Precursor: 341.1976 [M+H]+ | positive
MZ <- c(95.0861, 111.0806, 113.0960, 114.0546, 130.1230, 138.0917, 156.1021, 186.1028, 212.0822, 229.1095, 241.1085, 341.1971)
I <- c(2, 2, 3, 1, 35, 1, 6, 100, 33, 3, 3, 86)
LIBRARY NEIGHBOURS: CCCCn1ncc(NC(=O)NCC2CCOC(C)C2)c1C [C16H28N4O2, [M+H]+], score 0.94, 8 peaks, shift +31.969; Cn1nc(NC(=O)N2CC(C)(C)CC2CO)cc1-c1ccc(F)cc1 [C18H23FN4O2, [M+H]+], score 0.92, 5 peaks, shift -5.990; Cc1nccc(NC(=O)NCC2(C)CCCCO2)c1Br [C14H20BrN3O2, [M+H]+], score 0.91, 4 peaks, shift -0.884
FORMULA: C19H24N4O2
RDBE: 10
SMILES: Cc1ccnc(-c2ccc(NC(=O)NCCC3CCCCO3)cc2)n1
INSTRUMENT: Bruker timsTOF Pro 2
COLLISION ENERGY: 20 eV
CCS: 275.3
